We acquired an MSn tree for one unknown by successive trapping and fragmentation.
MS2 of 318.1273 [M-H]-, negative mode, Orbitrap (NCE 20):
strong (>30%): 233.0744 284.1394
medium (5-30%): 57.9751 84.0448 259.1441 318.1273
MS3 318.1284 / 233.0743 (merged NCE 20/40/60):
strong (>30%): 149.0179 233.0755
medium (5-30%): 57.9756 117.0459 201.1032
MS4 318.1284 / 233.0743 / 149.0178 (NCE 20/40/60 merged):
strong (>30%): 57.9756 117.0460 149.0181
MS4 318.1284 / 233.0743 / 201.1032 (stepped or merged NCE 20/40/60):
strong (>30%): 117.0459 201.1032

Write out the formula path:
C16H20N3O2S-, minus C4H7NO gives C12H13N2OS-, minus C5H8O gives C7H5N2S-
C16H20N3O2S-, minus C4H7NO gives C12H13N2OS-, minus S gives C12H13N2O-
Deduce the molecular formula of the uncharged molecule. C16H21N3O2S. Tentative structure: C(C)(C)CC(=O)Nc1ccc(NC(=S)NC(=O)C2CC2)cc1.
